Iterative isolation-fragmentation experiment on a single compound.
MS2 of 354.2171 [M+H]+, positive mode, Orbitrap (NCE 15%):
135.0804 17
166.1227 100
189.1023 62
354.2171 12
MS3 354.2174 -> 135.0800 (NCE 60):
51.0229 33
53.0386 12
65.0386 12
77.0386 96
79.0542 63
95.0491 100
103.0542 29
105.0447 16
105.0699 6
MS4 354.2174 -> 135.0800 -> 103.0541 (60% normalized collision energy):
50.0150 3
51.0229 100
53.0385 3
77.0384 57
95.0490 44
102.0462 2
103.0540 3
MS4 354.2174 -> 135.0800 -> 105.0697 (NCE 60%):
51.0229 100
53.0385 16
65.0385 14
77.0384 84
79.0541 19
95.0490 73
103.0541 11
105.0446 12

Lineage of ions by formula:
C21H28N3O2+ -(C12H17N3O)-> C9H11O+ -(CH4O)-> C8H7+
C21H28N3O2+ -(C12H17N3O)-> C9H11O+ -(CH2O)-> C8H9+
formula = C21H27N3O2
smiles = COc1ccc(C)cc1CN(C)C(=O)NCC1(c2ccccn2)CCC1
